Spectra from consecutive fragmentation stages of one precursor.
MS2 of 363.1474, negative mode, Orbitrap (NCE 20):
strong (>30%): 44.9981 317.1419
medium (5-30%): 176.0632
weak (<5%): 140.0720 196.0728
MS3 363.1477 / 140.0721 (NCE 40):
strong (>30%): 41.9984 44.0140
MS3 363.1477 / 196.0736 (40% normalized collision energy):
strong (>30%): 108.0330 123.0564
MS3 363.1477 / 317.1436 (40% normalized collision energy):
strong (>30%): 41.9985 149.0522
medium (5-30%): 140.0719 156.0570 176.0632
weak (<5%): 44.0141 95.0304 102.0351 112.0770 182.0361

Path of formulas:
C17H20FN4O4-, minus C10H10FN3O2 gives C7H10NO2-
C17H20FN4O4-, minus CH2O2 gives C16H18FN4O2-
Question: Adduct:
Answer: [M+HCOO]-
Question: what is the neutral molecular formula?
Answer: C16H19FN4O2
Question: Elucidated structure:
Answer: N(C(=O)NC1CCC(O)CC1)c1cnn(-c2ccccc2F)c1
Question: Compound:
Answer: 3-[1-(2-fluorophenyl)-1H-pyrazol-4-yl]-1-[(1r,4r)-4-hydroxycyclohexyl]urea
